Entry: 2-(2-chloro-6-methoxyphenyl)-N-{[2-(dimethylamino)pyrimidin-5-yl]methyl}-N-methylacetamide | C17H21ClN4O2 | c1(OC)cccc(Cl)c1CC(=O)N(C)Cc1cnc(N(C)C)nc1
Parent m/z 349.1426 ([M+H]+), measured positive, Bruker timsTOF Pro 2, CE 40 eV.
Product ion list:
mz,intensity
97.076,8
122.072,8
125.016,9
136.087,100
138.103,15
155.026,35
165.114,11
167.130,8
Collision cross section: 179.4
